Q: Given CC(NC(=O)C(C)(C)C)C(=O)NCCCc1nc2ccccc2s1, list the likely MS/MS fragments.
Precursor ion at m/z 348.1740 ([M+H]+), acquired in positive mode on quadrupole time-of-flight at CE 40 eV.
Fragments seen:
85.065 : 40 C5H9O+
128.108 : 153 C7H14NO+
176.053 : 999 C10H10NS+
178.050 : 58
193.080 : 36 C10H13N2S+
